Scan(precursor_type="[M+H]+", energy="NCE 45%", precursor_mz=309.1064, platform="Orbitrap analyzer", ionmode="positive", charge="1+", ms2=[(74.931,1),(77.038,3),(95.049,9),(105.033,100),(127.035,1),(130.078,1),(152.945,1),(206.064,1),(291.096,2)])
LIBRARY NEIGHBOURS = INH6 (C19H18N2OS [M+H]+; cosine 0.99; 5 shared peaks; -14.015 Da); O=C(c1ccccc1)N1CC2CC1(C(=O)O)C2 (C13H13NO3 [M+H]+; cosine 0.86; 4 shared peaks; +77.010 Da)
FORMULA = C18H16N2OS
SMILES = Cc1ccc(-c2csc(NC(=O)c3ccccc3)n2)c(C)c1
NAME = INH1
